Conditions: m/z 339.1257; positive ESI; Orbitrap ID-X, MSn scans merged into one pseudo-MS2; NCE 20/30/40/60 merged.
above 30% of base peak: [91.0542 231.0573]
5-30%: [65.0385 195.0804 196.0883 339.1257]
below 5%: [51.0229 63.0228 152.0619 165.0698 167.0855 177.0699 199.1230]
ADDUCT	[M+H]+
NEUTRAL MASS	338.1186
PRECURSOR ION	C20H20ClN2O+
FRAGMENTS	231.0573 C14H12ClO+, 199.1230 C13H15N2+, 195.0804 C14H11O+, 167.0855 C13H11+, 152.0619 C12H8+, 91.0542 C7H7+
DIAGNOSTIC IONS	91.0542 = benzyl/tropylium
FORMULA	C20H19ClN2O
RDBE	12
GROUPS	secondary amine, benzene ring, pyridine, aryl chloride
SMILES	Clc1ccc(OCc2ccccc2)c(CNCc2ccncc2)c1
